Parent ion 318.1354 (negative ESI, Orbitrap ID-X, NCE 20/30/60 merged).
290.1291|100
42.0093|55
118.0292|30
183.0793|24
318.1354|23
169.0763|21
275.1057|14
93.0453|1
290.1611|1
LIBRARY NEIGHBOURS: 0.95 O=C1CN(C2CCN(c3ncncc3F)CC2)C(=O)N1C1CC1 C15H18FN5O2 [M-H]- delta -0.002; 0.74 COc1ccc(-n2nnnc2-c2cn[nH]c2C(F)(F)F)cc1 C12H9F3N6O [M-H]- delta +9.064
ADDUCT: [M-H]-
FORMULA: C18H17N5O
SMILES: COc1ccc(-n2nnnc2-c2c[nH]c3c(C)c(C)ccc23)cc1
